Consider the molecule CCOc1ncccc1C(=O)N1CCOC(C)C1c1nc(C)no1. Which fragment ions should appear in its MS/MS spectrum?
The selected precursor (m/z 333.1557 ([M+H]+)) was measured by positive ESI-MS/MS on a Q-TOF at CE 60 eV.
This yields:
# over 30%
122.0242 [C6H4NO2+]	94.0293 [C5H4NO+]
# 5 to 30%
100.0764 [C5H10NO+]	66.0347 [C4H4N+]
# up to 5%
124.0396 [C6H6NO2+]	112.0403 [C5H6NO2+]	80.0502 [C5H6N+]	67.0184 [C4H3O+]	78.0347 [C5H4N+]
